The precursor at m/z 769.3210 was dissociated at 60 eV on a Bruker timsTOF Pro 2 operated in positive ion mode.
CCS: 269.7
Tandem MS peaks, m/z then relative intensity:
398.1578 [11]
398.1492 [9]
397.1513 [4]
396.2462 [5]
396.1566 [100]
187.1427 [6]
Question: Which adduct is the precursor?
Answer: [2M+Na]+
Question: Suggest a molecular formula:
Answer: C19H24ClN5O
